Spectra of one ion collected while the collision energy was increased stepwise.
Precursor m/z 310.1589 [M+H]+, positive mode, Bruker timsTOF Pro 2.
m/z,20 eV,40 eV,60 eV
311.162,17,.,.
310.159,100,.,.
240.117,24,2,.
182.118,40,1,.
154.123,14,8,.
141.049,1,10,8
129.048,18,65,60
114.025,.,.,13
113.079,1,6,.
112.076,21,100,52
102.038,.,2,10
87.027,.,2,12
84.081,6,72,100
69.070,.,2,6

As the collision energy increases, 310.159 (C15H24N3O2S+) gives way to 84.081 (C5H10N+) as the dominant ion.
Formula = C15H23N3O2S
Smiles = N(C(=O)C1CCCN(C(=O)CCC)C1)c1ncc(CC)s1
